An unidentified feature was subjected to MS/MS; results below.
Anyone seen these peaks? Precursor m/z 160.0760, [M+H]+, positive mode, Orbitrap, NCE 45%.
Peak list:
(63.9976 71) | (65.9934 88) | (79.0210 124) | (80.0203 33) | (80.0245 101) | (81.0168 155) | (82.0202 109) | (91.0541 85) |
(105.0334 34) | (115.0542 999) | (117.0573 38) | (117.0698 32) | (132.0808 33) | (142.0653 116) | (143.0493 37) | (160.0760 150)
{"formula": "C10H9NO", "smiles": "NC=C1Cc2ccccc2C1=O", "name": "Drinidene"}
